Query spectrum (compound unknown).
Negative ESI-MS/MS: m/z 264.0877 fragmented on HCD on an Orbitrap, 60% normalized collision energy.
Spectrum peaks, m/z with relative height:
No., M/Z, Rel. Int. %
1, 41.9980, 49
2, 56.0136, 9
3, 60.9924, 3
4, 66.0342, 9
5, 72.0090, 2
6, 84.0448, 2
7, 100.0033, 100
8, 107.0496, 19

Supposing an [M-H]- ion, M works out to 264.0877 + 1.0073 = 265.0950 Da.
A 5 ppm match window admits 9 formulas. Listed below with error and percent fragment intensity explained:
C13H15NO5 -0.2 ppm, 100%
C8H16ClN5O3 +3.1 ppm, 100%
C7H16N5O4P +3.7 ppm, 100%
C10H16FNO6 -4.5 ppm, 100%
Candidate C13H15NO5 preferred (-0.2 ppm, RDBE 7); candidates such as C8H16ClN5O3 achieve the same coverage only with more heteroatom kinds.
Fragment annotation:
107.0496 C7H7O-, loss of C6H7NO4
100.0033 C3H2NO3-, loss of C10H12O2
66.0342 C4H4N-, loss of C9H10O5
56.0136 C2H2NO-, loss of C11H12O4
41.9980 CNO-, loss of C12H14O4; cyanate
Candidate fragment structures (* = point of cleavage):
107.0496 *OCc1ccccc1
ID: O=C(O)C1C(O)CCN1C(=O)OCc1ccccc1  FORMULA: C13H15NO5
